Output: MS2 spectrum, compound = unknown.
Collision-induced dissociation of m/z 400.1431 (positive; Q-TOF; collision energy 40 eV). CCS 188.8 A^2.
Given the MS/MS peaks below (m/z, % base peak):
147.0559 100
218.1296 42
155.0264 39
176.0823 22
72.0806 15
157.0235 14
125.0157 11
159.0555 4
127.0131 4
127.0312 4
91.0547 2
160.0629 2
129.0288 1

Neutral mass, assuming [M+H]+: 400.1431 - 1.0073 = 399.1358 Da.
Elemental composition C21H22ClN3O3 (+2.1 ppm, RDBE 12), picked from 133 formulas within 10 ppm.
Subformula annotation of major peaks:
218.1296 C12H16N3O+, loss of C9H7ClO2
176.0823 C9H10N3O+, loss of C12H13ClO2
155.0264 C8H8ClO+, loss of C13H15N3O2
147.0559 C8H7N2O+, loss of C13H16ClNO2
72.0806 C4H10N+, loss of C17H13ClN2O3
Candidate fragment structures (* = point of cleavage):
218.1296 *N(Cc1nc2ccccc2c(=O)[nH]1)C(C)C
176.0823 *N(*)Cc1nc2ccccc2c(=O)[nH]1
155.0264 *Cc1cc(Cl)ccc1OC
147.0559 *c1nc2ccccc2c(=O)[nH]1
Compound: 2-(5-chloro-2-methoxyphenyl)-N-[(4-oxo-3,4-dihydroquinazolin-2-yl)methyl]-N-(propan-2-yl)acetamide. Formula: C21H22ClN3O3. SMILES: C(=O)(Cc1cc(Cl)ccc1OC)N(Cc1nc2ccccc2c(=O)[nH]1)C(C)C.
